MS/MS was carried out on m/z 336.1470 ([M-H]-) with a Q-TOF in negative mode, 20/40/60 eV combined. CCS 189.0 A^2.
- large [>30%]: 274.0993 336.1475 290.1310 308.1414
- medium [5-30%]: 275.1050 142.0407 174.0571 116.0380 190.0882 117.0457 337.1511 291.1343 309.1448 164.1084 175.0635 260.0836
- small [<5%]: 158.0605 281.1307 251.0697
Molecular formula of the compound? C18H19N5O2. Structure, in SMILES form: O=C(Nc1cc(C(C)(C)C)ccc1O)c1cccc(-n2cnnn2)c1.
